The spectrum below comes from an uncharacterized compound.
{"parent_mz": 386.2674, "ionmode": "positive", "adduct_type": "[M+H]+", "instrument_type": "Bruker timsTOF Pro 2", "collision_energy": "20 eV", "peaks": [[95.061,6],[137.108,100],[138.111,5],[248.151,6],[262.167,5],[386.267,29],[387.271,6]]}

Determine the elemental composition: C20H31N7O. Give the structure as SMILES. CNC(=O)c1nc(C)c(C)c(N2CCC(NCc3cn(C(C)C)nc3C)C2)n1.
